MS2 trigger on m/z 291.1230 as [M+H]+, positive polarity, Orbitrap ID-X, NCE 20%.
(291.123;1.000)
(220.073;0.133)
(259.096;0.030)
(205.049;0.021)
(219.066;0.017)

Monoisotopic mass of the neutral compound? 290.1154
Top-ranked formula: C16H18O5
Major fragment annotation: 220.073 C12H12O4+
Name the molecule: (-)-Toddanol
Structure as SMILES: C=C(C)C(O)Cc1c(OC)cc2oc(=O)ccc2c1OC
Which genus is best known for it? Toddalia
